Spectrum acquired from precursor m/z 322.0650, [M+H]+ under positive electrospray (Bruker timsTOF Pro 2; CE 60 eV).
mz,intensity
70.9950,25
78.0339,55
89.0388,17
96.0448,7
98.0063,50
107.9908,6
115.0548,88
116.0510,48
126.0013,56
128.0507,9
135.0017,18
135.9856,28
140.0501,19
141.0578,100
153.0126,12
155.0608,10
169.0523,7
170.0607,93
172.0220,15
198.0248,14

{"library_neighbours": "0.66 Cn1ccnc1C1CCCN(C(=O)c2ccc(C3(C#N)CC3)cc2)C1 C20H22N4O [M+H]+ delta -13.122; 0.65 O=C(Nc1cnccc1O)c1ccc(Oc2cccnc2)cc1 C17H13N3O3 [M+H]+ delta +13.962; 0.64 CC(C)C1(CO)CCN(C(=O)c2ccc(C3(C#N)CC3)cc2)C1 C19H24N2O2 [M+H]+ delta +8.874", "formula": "C17H11N3O2S", "fragments": "170.0607 C11H8NO+, 141.0578 C10H7N+, 140.0501 C10H6N+, 135.9856 C6H2NOS+, 78.0339 C5H4N+", "groups": "benzene ring; pyridine; thiophene; pyrimidine", "smiles": "c1ccc(Oc2cccc(Oc3ncnc4ccsc34)c2)nc1"}
